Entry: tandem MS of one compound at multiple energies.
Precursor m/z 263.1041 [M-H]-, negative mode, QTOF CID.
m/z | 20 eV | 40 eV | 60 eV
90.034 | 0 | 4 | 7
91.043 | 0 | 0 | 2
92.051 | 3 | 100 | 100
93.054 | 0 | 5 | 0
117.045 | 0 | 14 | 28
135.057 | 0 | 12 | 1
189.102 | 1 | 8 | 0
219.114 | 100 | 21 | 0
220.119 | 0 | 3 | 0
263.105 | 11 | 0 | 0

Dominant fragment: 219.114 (C12H15N2O2-) at low energy, 92.051 (C6H6N-) at high energy.
- Give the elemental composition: C13H16N2O4
- 2D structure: Cc1nc(C(=O)NC2(C)CCOC2)ccc1C(=O)O
